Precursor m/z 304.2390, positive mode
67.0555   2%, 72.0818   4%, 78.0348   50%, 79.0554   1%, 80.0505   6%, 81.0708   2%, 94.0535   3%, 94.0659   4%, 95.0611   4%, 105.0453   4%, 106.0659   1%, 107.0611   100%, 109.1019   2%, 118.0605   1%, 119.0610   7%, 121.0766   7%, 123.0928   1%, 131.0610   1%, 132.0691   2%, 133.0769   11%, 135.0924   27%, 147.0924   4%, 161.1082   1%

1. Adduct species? [M+H]+
2. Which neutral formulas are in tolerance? C15H30FN3O2 (-1.6 ppm), C18H29N3O (+2.2 ppm), C16H34NO2P (-3.3 ppm), C17H34ClNO (-3.9 ppm), C11H26FN9 (+7.3 ppm); 6 CHNOPSFCl formulas within 10 ppm
3. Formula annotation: C18H29N3O
4. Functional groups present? alcohol, tertiary amine, pyridine
5. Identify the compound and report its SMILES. OC(CN1CCCN(c2ccccn2)CC1)C1CCCCC1
6. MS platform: Bruker timsTOF Pro 2
7. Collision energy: 60 eV
8. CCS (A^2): 174.7
